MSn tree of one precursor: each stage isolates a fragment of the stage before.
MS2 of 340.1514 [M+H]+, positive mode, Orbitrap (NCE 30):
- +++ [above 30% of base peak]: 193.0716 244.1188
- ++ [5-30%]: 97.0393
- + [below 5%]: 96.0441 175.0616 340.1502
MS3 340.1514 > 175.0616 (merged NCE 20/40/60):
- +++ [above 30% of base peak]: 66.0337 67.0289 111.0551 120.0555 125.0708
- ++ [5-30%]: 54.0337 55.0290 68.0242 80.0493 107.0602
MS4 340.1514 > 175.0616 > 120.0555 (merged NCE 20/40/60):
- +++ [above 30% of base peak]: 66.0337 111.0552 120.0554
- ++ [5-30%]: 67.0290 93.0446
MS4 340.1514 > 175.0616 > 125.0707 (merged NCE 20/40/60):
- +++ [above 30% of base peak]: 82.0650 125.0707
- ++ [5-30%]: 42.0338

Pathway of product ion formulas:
C16H18N7O2+ -(C8H11N3O)-> C8H7N4O+ -(C2HNO)-> C6H6N3+
Best-fit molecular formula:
C16H17N7O2
What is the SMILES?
c1(C)cc(C)nc2nc(C(=O)N3CCC(Oc4ncccn4)C3)nn12
